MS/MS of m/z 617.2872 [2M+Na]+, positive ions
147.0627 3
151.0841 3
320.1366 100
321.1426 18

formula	C17H19N3O2
fragments	320.1366 C17H19N3NaO2+
smiles	NC(=O)C1CCCN(C(=O)Cc2cccc3cccnc23)C1
instrument	Bruker timsTOF Pro 2
collision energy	stepped 20/40/60 eV
